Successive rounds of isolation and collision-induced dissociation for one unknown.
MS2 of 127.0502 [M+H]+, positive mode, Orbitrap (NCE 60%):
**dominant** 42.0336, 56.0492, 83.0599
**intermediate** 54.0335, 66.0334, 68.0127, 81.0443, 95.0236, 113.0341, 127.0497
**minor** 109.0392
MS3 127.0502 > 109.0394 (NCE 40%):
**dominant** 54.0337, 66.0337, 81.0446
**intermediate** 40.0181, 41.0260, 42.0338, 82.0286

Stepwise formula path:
C5H7N2O2+ -(H2O)-> C5H5N2O+
State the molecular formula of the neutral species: C5H6N2O2. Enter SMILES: Cn1cncc1C(=O)O.
